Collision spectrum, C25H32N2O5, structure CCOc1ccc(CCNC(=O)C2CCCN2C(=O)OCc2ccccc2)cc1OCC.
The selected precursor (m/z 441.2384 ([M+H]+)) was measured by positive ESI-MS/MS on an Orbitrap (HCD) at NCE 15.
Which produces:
Strong: m/z 397.248 [C24H33N2O3+]
Medium: m/z 300.196	283.169	70.065 [C4H8N+]	91.054 [C7H7+]
Weak: m/z 160.111 [C11H14N+]
